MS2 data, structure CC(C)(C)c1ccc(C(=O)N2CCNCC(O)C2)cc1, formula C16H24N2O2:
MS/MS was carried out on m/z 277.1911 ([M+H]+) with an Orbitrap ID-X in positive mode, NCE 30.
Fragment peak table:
161.0962:100[C11H13O+] 204.1386:39[C13H18NO+] 99.0917:31[C5H11N2+] 259.1810:11[C16H23N2O+] 82.0651:3[C5H8N+] 277.1918:3[C16H25N2O2+] 70.0651:3[C4H8N+] 56.0495:2[C3H6N+]
